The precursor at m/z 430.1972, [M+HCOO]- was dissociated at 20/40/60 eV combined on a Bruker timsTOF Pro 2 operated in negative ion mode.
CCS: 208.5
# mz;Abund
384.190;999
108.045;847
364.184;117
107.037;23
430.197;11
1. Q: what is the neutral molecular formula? C19H26F3N3O2
2. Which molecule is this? 4-[(3-methylpyridin-4-yl)oxy]-N-[3-(trifluoromethyl)cyclohexyl]piperidine-1-carboxamide
3. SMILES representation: C(=O)(NC1CCCC(C(F)(F)F)C1)N1CCC(Oc2ccncc2C)CC1
